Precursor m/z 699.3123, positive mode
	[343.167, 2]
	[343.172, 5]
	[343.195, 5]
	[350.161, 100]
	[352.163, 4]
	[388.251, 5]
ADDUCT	[2M+H]+
FORMULA	C19H19N5O2
PRECURSOR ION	C38H39N10O4+
FRAGMENTS	350.161 C19H20N5O2+
INSTRUMENT	Bruker timsTOF Pro 2
COLLISION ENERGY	20 eV
CCS	247.2
